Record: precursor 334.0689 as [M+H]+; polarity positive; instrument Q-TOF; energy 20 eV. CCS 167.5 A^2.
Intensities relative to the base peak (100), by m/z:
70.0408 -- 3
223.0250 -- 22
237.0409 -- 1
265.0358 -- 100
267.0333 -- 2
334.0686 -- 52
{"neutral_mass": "333.0604", "precursor_ion": "C12H12ClF3N5O+", "fragments": "265.0358 C10H9ClF3N2O+, 223.0250 C8H7ClF3N2+", "formula": "C12H11ClF3N5O", "rdbe": "8", "groups": "pyridine, morpholine, trifluoromethyl, aryl chloride", "smiles": "C1OCCN(c2ncc(C(F)(F)F)cc2Cl)C1c1nc[nH]n1"}
